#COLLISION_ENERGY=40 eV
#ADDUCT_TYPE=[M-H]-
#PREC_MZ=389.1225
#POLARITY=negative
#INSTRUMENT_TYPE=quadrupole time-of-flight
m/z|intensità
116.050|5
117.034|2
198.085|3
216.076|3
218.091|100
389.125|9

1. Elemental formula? C19H17F3N4O2
2. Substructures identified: amide; benzene ring; piperidine; imidazole; trifluoromethyl
3. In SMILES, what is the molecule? O=C(c1ocnc1-c1ccccc1)N1CCCC(c2ncc(C(F)(F)F)[nH]2)C1
4. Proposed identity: 1-(4-phenyl-1,3-oxazole-5-carbonyl)-3-[5-(trifluoromethyl)-1H-imidazol-2-yl]piperidine
